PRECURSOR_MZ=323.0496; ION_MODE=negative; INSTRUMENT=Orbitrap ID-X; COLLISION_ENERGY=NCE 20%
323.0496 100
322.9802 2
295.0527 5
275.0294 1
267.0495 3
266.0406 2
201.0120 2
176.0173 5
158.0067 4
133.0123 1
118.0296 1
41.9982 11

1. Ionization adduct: [M-H]-
2. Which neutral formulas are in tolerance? C17H12N2O3S (0.0 ppm), C8H16Cl2F2N4O3 (+0.4 ppm), C15H14FO5P (+1.8 ppm), C9H16N4O5S2 (+2.1 ppm); 44 CHNOPSFCl formulas within 5 ppm
3. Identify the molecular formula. C17H12N2O3S
4. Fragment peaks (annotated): 176.0173 C9H6NOS-, 158.0067 C9H4NS-, 41.9982 CNO-
5. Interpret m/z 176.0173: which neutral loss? C8H5NO2
6. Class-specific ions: 41.9982 = cyanate
7. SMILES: c1(C=NNC(=O)c2csc3ccccc23)ccc2c(c1)OCO2
8. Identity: N'-(1,3-benzodioxol-5-ylmethylene)-1-benzothiophene-3-carbohydrazide
